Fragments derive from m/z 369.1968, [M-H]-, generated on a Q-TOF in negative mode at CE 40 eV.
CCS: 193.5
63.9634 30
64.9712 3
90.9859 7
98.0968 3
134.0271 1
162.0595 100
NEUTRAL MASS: 370.2039
CANDIDATE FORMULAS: C17H30N4O3S (+0.6 ppm), C15H32F2N4S2 (+1.2 ppm), C20H26F4N2 (+2.3 ppm), C19H31ClN2O3 (+4.7 ppm), C19H34Cl2F2 (+9.5 ppm); 52 CHNOPSFCl formulas within 10 ppm
FORMULA: C17H30N4O3S
FRAGMENTS: 162.0595 C6H12NO2S-, 98.0968 C6H12N-, 90.9859 C2H3O2S-, 63.9634 O2S-
SMILES: CC(C)Cn1ncc(NC(=O)N2CCS(=O)(=O)CC(C)C2)c1C(C)C
